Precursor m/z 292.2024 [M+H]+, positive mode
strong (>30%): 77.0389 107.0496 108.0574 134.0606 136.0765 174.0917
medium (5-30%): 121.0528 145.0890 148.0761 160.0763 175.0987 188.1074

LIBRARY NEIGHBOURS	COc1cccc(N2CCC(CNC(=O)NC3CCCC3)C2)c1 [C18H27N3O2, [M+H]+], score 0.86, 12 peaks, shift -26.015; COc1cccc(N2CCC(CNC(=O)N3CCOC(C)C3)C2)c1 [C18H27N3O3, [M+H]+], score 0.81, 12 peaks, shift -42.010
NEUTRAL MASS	291.1947
CANDIDATE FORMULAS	C16H25N3O2 (+1.5 ppm), C13H26FN3O3 (-2.4 ppm), C15H30ClNO2 (-4.8 ppm), C9H22FN9O (+6.8 ppm); 8 CHNOPSFCl formulas within 10 ppm
FORMULA	C16H25N3O2
PRECURSOR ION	C16H26N3O2+
FRAGMENTS	174.0917 C11H12NO+; 136.0765 C8H10NO+; 134.0606 C8H8NO+; 107.0496 C7H7O+; 77.0389 C6H5+
DIAGNOSTIC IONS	77.0389 = phenyl
SMILES	COc1cccc(N2CCC(CNC(=O)NC(C)C)C2)c1
NAME	1-{[1-(3-methoxyphenyl)pyrrolidin-3-yl]methyl}-3-(propan-2-yl)urea
INSTRUMENT	Bruker timsTOF Pro 2
COLLISION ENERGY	60 eV
CCS	170.8
